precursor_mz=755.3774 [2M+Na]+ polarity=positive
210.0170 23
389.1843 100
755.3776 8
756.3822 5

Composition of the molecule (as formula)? C22H26N2O3. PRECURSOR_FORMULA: C44H52N4NaO6+. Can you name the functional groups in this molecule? amide, pyridine, pyrrolidine, furan. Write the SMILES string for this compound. C12CCC(C1)C(CC1CCCN1C(=O)c1ccc(-c3ccco3)[nH]c1=O)C2. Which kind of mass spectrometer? Bruker timsTOF Pro 2. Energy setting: stepped 20/40/60 eV. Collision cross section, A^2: 285.0.
